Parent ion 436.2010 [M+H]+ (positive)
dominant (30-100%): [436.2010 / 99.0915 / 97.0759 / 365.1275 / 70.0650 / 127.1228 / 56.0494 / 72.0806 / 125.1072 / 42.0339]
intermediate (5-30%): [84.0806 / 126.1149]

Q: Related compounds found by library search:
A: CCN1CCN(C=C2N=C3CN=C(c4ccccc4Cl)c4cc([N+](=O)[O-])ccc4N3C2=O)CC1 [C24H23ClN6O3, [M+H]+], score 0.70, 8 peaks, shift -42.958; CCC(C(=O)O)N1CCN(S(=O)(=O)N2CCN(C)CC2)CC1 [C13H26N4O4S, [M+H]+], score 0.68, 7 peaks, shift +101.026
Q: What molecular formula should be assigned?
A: C20H29N5O4S
Q: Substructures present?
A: amide, tertiary amine, sulfonamide, piperazine, pyrrolidine, furan, pyrazole
Q: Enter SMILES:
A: CCCN1CCN(S(=O)(=O)c2cc(-c3[nH]ncc3C(=O)N3CCCC3)oc2C)CC1
Q: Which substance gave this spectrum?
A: 1-({2-METHYL-5-[4-(PYRROLIDINE-1-CARBONYL)-1H-PYRAZOL-5-YL]FURAN-3-YL}SULFONYL)-4-PROPYLPIPERAZINE
Q: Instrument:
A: Orbitrap ID-X, MSn scans merged into one pseudo-MS2
Q: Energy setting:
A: NCE 20/40/45/60 merged
